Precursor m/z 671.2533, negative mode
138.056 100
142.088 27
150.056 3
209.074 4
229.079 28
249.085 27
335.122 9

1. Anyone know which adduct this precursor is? [2M-H]-
2. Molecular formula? C14H19F3N2O4
3. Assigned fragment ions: 249.085 C10H12F3N2O2-; 229.079 C10H11F2N2O2-; 209.074 C10H10FN2O2-; 142.088 C7H12NO2-; 138.056 C7H8NO2-
4. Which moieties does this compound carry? carboxylic acid; amide; lactam; trifluoromethyl
5. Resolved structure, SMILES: CC(CN(C(=O)C1CC(=O)N(CC(F)(F)F)C1)C1CC1)C(=O)O
6. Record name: 3-{N-cyclopropyl-1-[5-oxo-1-(2,2,2-trifluoroethyl)pyrrolidin-3-yl]formamido}-2-methylpropanoic acid
7. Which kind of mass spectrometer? Bruker timsTOF Pro 2
8. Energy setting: 60 eV
9. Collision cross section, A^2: 239.7
